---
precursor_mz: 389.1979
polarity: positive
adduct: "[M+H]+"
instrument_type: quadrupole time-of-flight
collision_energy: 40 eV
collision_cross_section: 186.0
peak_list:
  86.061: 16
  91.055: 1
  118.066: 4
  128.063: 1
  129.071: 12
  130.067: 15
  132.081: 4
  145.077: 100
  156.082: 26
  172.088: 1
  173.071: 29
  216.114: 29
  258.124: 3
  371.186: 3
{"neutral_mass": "388.1899", "precursor_ion": "C23H25N4O2+", "fragments": "216.114 C12H14N3O+, 173.071 C10H9N2O+, 156.082 C11H10N+, 145.077 C9H9N2+, 86.061 C4H8NO+", "diagnostic_ions": "130.067 = indolylmethyl (quinolinium)", "formula": "C23H24N4O2", "rdbe": "14", "smiles": "Cn1nc(CC(=O)N2CCOCC2Cc2c[nH]c3ccccc23)c2ccccc21"}
